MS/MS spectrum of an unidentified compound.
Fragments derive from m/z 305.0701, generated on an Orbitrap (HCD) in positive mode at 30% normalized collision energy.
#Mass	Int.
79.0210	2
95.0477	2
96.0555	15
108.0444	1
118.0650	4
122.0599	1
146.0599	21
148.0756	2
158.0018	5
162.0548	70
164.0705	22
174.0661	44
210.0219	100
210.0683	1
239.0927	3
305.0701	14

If [M+H]+ is correct, the neutral compound is 305.0701 - 1.0073 = 304.0628 Da.
Searched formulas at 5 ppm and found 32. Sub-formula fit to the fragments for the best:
C13H12N4O3S -0.6 ppm, 100%
C8H13ClN8OS +2.2 ppm, 99%
C10H13FN4O4S -4.4 ppm, 100%
Parsimony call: C13H12N4O3S (-0.6 ppm, RDBE 10) beats C10H13FN4O4S, which covers the fragments equally but needs more heteroatom kinds.
Reading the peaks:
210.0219 C9H8NO3S+, loss of C4H5N3
158.0018 C4H4N3O2S+, loss of C9H9NO
146.0599 C9H8NO+, loss of C4H5N3O2S
118.0650 C8H8N+, loss of C5H5N3O3S
96.0555 C4H6N3+, loss of C9H7NO3S
Product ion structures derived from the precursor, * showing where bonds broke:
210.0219 *S(=O)(=O)c1ccc2c(c1)CCC(=O)N2
158.0018 *S(=O)(=O)Nc1cccnn1
146.0599 *c1ccc2c(c1)CCC(=O)N2
96.0555 *Nc1cccnn1
The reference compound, O=C1CCc2cc(S(=O)(=O)Nc3cccnn3)ccc2N1, has the formula C13H12N4O3S.
